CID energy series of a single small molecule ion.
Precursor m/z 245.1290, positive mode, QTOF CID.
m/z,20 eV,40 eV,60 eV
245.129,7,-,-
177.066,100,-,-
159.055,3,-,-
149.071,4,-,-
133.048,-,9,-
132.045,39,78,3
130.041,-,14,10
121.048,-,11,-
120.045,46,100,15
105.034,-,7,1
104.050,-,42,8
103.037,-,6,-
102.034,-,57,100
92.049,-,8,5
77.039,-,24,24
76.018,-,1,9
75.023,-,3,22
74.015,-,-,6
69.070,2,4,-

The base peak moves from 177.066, C9H9N2O2+, at the lowest energy to 102.034, C7H4N+, at the highest.
Question: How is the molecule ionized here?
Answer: [M+H]+
Question: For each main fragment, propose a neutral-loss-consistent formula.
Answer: 177.066 C9H9N2O2+, 132.045 C8H6NO+, 120.045 C7H6NO+, 104.050 C7H6N+, 102.034 C7H4N+, 77.039 C6H5+, 75.023 C6H3+
Question: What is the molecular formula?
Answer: C14H16N2O2
Question: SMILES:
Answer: N#Cc1ccccc1OCC(=O)NC1CCCC1
Question: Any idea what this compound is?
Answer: 2-(2-cyanophenoxy)-N-cyclopentylacetamide
